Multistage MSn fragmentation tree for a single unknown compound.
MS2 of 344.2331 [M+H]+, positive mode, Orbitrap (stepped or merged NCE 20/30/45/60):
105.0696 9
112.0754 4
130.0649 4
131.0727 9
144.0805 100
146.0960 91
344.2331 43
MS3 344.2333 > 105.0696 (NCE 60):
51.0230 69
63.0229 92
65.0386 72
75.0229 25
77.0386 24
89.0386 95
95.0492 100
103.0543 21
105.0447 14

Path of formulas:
C20H30N3O2+ -(C12H21N3O2)-> C8H9+
formula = C20H29N3O2
smiles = CC(C)C(=O)N1CCC(C(=O)NC2CN(C)Cc3ccccc32)CC1
